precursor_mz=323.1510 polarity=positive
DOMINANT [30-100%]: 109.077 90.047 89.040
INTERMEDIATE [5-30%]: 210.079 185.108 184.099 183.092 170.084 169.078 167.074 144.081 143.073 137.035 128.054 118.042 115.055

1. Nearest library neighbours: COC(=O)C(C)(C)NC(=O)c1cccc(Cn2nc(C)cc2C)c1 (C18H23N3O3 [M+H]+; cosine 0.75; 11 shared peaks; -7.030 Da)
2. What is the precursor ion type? [M+H]+
3. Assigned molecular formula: C18H18N4O2
4. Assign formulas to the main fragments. 210.079 C13H10N2O+; 185.108 C12H13N2+; 170.084 C11H10N2+; 169.078 C11H9N2+; 137.035 C6H5N2O2+; 109.077 C6H9N2+; 90.047 C7H6+; 89.040 C7H5+
5. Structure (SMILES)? Cc1cc(C)n(Cc2cccc(C(=O)Nc3cnccc3O)c2)n1
6. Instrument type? Bruker timsTOF Pro 2
7. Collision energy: 60 eV
8. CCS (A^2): 174.5
